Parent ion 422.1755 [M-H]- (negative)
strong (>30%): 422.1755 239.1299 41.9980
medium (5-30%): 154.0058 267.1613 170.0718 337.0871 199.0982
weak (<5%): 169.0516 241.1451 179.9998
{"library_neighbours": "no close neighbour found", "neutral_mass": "423.1826", "formula": "C23H26ClN5O", "diagnostic_ions": "41.9980 = cyanate", "class": "Organoheterocyclic compounds / Piperidines", "name": "1-(2-CHLOROBENZOYL)-N-CYCLOPENTYL-1'H-SPIRO[PIPERIDINE-4,2'-PYRIDO[2,3-B]PYRAZIN]-3'-AMINE", "smiles": "O=C(c1ccccc1Cl)N1CCC2(CC1)Nc1cccnc1N=C2NC1CCCC1", "instrument": "Orbitrap ID-X", "collision_energy": "merged NCE 20/45/60"}
